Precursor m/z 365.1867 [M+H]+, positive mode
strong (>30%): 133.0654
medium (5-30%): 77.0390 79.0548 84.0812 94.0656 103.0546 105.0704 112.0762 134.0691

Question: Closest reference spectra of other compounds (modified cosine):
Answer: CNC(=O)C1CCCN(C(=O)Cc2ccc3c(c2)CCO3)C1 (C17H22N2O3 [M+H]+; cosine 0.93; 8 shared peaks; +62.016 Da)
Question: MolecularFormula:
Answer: C22H24N2O3
Question: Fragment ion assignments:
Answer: 133.0654 C9H9O+, 112.0762 C6H10NO+, 84.0812 C5H10N+
Question: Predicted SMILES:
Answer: O=C(Nc1ccccc1)C1CCN(C(=O)Cc2ccc3c(c2)CCO3)CC1
Question: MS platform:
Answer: Bruker timsTOF Pro 2
Question: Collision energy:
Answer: 60 eV
Question: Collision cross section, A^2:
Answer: 193.7
